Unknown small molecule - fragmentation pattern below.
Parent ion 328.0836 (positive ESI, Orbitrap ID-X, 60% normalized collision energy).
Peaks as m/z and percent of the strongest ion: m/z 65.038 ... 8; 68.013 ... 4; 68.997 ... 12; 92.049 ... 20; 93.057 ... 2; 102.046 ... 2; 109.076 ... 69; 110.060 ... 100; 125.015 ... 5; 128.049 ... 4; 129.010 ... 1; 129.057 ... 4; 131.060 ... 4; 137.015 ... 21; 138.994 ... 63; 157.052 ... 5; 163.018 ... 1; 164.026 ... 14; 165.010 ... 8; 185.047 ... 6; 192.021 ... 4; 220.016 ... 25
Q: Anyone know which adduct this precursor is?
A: [M+H]+
Q: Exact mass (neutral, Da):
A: 327.0775
Q: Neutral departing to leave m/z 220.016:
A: C6H8N2
Q: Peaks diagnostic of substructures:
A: 125.015 = chlorobenzyl
Q: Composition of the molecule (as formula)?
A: C17H14ClN3O2
Q: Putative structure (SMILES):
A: O=C(Cc1cc(-c2ccc(Cl)cc2)on1)NCc1ccccn1
